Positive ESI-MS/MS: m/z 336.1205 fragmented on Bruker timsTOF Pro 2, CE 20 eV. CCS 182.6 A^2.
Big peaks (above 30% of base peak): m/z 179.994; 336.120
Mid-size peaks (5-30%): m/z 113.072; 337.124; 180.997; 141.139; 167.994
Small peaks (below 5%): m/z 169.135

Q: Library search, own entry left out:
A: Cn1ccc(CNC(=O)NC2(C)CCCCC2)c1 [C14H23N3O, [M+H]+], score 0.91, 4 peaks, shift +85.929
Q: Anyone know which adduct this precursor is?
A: [M+H]+
Q: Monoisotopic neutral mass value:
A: 335.1126
Q: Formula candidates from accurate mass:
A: C16H21N3OS2 (+1.8 ppm), C15H18ClN5O2 (-5.0 ppm), C10H17F4N3O5 (+8.3 ppm); 66 CHNOPSFCl formulas within 10 ppm
Q: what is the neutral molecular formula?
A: C16H21N3OS2
Q: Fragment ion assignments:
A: 179.994 C8H6NS2+, 169.135 C9H17N2O+, 167.994 C7H6NS2+, 141.139 C8H17N2+, 113.072 C5H9N2O+
Q: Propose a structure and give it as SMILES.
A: CC(C)CC1C(=O)NCCN1Cc1cnc(-c2cccs2)s1
Q: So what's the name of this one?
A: 3-(2-methylpropyl)-4-{[2-(thiophen-2-yl)-1,3-thiazol-5-yl]methyl}piperazin-2-one
